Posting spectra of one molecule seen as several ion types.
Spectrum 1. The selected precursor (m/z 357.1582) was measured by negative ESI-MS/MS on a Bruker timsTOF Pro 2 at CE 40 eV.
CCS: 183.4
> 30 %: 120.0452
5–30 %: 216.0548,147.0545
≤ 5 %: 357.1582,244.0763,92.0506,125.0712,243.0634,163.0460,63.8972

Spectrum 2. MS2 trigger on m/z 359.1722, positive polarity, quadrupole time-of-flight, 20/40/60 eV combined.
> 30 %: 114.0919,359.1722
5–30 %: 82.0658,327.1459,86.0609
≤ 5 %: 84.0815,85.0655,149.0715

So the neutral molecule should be 358.1655 from 357.1582 as [M-H]-, 358.1649 from 359.1722 as [M+H]+.
{"formula": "C18H22N4O4", "fragments": "from the [M-H]- precursor, 147.0545 C8H7N2O-; 120.0452 C7H6NO-", "smiles": "COC1CCN(Cc2nc(C(=O)N3CCc4ccnc(O)c4C3)co2)C1"}
